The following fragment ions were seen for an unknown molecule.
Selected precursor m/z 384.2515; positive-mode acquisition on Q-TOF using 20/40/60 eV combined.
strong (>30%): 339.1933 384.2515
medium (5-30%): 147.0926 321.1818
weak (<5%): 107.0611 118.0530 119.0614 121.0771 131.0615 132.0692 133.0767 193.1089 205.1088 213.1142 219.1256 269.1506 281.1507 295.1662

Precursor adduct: [M+H]+
What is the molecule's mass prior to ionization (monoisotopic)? 383.2434
Molecular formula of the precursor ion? C20H30N7O+
What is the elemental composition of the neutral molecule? C20H29N7O
Rings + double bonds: 10
Resolved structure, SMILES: CN(C)CC1CC(O)CN1c1cc(N2CCC(c3ncccn3)CC2)ncn1
